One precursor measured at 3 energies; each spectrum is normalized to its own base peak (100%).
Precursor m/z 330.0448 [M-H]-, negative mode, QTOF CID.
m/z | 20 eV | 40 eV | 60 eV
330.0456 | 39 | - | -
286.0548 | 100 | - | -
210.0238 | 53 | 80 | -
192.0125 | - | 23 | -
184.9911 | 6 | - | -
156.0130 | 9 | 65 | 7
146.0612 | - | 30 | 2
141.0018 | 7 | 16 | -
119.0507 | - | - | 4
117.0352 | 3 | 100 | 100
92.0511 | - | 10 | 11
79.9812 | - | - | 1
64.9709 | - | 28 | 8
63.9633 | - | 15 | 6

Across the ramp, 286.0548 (C15H12NO3S-) is the base peak at the low end and 117.0352 (C8H5O-) at the high end.
Fragment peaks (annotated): 286.0548 C15H12NO3S-, 210.0238 C9H8NO3S-, 192.0125 C9H6NO2S-, 156.0130 C6H6NO2S-, 146.0612 C9H8NO-, 141.0018 C6H5O2S-, 117.0352 C8H5O-, 64.9709 HO2S-. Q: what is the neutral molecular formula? C16H13NO5S. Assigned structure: O=C(O)c1cccc(S(=O)(=O)NCc2cc3ccccc3o2)c1. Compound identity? 3-{[(1-benzofuran-2-yl)methyl]sulfamoyl}benzoic acid.
